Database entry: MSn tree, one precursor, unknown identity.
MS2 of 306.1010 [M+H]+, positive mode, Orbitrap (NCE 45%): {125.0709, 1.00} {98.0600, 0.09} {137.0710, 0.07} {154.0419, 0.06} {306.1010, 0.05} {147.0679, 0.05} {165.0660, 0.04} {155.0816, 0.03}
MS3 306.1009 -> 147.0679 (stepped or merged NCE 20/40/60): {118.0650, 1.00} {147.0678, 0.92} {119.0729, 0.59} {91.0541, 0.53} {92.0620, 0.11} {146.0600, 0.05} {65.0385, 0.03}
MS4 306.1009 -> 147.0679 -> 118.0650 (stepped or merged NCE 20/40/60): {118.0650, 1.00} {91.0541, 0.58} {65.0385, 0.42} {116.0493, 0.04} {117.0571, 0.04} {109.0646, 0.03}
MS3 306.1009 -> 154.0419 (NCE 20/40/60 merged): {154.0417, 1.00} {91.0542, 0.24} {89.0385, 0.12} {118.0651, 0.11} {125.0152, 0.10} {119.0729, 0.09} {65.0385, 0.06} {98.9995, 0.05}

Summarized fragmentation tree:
C15H17ClN3O2+ -(C7H8N2O2)-> C8H9ClN+
Q: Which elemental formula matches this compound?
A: C15H16ClN3O2
Q: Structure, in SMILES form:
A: Cc1ccc(NC(=O)Cn2cnc(C)c(C)c2=O)cc1Cl
